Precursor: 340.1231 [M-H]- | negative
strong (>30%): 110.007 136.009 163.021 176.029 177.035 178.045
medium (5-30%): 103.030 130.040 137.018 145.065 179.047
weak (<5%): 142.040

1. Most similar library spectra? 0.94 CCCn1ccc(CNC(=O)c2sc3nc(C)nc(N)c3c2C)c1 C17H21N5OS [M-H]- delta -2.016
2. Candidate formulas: C17H19N5OS (-1.9 ppm), C10H24N5O4PS (+5.0 ppm), C17H24FNOS2 (+6.0 ppm), C9H15F4N9O (-9.4 ppm); 53 CHNOPSFCl formulas within 10 ppm
3. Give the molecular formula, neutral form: C17H19N5OS
4. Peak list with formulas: 178.045 C8H8N3S-; 176.029 C8H6N3S-; 103.030 C6H3N2-
5. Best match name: 4-amino-2,5-dimethyl-N-[(1R)-1-(pyridin-2-yl)propyl]thieno[2,3-d]pyrimidine-6-carboxamide
6. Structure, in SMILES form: CCC(NC(=O)c1sc2nc(C)nc(N)c2c1C)c1ccccn1
7. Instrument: Bruker timsTOF Pro 2
8. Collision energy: 60 eV
9. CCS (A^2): 187.4
